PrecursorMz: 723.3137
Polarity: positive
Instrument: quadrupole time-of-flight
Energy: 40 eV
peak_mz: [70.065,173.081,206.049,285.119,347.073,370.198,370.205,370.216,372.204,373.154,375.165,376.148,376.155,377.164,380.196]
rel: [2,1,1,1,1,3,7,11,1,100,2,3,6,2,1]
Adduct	[2M+Na]+
Formula	C21H22N2O3
Groups	amide; benzene ring
Smiles	CNC(=O)c1ccc(CN(C(=O)c2ccc3c(c2)COC3)C2CC2)cc1
